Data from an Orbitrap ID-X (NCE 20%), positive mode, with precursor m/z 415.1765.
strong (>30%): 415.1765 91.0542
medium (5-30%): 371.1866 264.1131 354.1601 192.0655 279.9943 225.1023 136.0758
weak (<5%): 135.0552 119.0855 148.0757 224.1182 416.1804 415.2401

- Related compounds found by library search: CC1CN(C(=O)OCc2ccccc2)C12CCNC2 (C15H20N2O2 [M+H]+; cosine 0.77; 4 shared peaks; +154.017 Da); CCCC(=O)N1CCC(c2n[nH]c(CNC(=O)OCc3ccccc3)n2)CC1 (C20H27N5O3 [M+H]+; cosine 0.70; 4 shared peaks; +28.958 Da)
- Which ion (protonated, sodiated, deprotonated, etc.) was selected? [M+H]+
- Top-ranked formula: C24H22N4O3
- SMILES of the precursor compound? CC(NC(=O)OCc1ccccc1)c1ccc(C(=O)Nc2ccnc3[nH]ccc23)cc1
